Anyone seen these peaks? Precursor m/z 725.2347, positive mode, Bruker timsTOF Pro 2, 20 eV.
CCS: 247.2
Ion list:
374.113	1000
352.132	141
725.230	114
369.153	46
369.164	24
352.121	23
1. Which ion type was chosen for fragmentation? [2M+Na]+
2. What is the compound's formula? C16H18FN3O5
3. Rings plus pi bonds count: 9
